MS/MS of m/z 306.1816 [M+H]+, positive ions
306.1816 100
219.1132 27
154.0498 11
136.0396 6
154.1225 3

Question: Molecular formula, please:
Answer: C16H23N3O3
Question: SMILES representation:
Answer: Cn1cccc(C(=O)NCC2(N3CCOCC3)CCC2)c1=O
Question: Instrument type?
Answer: Orbitrap ID-X
Question: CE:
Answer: NCE 20%
